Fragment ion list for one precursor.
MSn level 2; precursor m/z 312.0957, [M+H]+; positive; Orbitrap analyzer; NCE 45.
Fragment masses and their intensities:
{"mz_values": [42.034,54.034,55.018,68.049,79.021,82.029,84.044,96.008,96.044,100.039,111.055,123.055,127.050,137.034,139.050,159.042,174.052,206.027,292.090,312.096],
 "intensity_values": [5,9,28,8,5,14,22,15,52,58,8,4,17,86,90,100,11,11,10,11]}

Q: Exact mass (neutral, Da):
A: 311.0882
Q: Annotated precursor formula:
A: C14H13F3N3O2+
Q: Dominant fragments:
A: 292.090 C14H12F2N3O2+, 174.052 C8H7F3N+, 159.042 C8H6F3+, 139.050 C6H7N2O2+, 137.034 C6H5N2O2+
Q: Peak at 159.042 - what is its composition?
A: C8H6F3+
Q: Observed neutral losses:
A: FH (hydrogen fluoride) to 292.090
Q: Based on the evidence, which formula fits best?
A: C14H12F3N3O2
Q: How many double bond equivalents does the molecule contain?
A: 9
Q: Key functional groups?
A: amide; methoxy; benzene ring; pyrimidine; trifluoromethyl
Q: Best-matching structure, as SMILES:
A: COc1ncc(C(=O)NCc2ccc(C(F)(F)F)cc2)cn1
Q: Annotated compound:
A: 2-METHOXY-N-{[4-(TRIFLUOROMETHYL)PHENYL]METHYL}PYRIMIDINE-5-CARBOXAMIDE
